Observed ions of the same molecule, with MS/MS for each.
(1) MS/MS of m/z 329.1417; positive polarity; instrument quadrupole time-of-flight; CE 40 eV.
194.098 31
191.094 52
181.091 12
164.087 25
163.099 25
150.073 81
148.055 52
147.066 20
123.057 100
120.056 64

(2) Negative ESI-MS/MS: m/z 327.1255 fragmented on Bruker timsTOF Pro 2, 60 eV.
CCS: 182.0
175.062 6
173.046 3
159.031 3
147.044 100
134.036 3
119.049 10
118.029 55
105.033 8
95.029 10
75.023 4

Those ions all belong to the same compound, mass 328.1344 from 329.1417 as [M+H]+, 328.1328 from 327.1255 as [M-H]-.
Q: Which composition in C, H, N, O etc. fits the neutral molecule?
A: C17H17FN4O2
Q: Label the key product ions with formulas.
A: from the [M-H]- precursor, 175.062 C8H7N4O-, 119.049 C8H7O-, 105.033 C7H5O-, 95.029 C6H4F-, 75.023 C6H3-
Q: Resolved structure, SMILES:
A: O=c1cc(CN2CCOC(c3ccccc3F)C2)[nH]c2ccnn12
